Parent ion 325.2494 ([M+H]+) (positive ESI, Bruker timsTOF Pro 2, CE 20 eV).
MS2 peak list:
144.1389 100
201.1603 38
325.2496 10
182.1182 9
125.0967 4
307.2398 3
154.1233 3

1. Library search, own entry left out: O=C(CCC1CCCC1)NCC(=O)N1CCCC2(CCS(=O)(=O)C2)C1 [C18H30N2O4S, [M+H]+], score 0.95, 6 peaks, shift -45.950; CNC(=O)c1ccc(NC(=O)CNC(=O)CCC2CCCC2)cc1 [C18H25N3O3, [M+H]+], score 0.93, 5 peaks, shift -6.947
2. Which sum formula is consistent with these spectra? C18H32N2O3
3. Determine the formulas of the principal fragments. 307.2398 C18H31N2O2+; 201.1603 C10H21N2O2+; 182.1182 C10H16NO2+; 154.1233 C9H16NO+; 144.1389 C8H18NO+; 125.0967 C8H13O+
4. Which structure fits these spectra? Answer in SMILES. O=C(CC1CCCCC1)NCC(=O)N1CCC(CCCO)CC1
